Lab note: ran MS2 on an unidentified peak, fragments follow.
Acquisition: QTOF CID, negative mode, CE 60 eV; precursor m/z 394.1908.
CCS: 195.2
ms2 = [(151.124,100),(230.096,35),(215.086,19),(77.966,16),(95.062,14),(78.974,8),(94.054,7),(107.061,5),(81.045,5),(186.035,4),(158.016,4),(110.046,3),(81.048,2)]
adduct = [M-H]-
neutral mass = 395.1991
precursor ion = C18H28N5O3S-
fragments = 230.096 C9H16N3O2S-; 215.086 C9H15N2O2S-; 151.124 C9H15N2-; 107.061 C6H7N2-; 95.062 C5H7N2-; 94.054 C5H6N2-; 78.974 HNO2S-; 77.966 NO2S-
formula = C18H29N5O3S
rdbe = 7
groups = sulfonamide; pyrazole
smiles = Cc1nn(CC(C)C)c(C)c1S(=O)(=O)NC1CCCOC1c1cnn(C)c1
name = 3,5-dimethyl-N-[(2R,3S)-2-(1-methyl-1H-pyrazol-4-yl)oxan-3-yl]-1-(2-methylpropyl)-1H-pyrazole-4-sulfonamide
